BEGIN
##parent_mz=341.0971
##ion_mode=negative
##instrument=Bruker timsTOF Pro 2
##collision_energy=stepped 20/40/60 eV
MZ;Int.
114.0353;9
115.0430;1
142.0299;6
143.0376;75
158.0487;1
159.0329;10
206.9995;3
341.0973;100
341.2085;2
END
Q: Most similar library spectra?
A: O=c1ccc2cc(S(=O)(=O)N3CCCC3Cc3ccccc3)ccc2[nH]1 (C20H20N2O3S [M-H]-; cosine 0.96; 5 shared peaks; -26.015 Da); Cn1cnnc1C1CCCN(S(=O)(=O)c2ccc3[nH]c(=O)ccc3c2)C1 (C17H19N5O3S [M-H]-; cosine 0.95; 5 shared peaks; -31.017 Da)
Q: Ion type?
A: [M-H]-
Q: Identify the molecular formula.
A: C18H18N2O3S
Q: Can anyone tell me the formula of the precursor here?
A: C18H17N2O3S-
Q: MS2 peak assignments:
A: 143.0376 C9H5NO-; 142.0299 C9H4NO-; 114.0353 C8H4N-
Q: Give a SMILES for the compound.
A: O=c1ccc2cc(S(=O)(=O)NCCCc3ccccc3)ccc2[nH]1
Q: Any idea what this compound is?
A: 2-oxo-N-(3-phenylpropyl)-1,2-dihydroquinoline-6-sulfonamide
